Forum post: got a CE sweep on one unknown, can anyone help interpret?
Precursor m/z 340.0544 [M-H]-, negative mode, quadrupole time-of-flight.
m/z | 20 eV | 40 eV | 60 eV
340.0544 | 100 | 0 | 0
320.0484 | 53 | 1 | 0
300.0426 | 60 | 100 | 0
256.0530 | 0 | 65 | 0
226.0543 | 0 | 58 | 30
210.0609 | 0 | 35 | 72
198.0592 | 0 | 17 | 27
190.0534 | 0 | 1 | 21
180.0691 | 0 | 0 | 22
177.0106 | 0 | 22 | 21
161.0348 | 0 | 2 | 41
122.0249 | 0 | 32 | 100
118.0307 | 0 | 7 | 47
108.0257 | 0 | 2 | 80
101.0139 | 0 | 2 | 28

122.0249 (C6H4NO2-) becomes the base peak at high energy, while 340.0544 (C14H9F3N3O4-) holds that role at low energy.
1. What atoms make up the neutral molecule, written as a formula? C14H10F3N3O4
2. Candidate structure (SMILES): O=C(Nc1cccn(CC(F)(F)F)c1=O)c1ccc([N+](=O)[O-])cc1
3. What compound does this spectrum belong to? 4-nitro-N-[2-oxo-1-(2,2,2-trifluoroethyl)-1,2-dihydropyridin-3-yl]benzamide
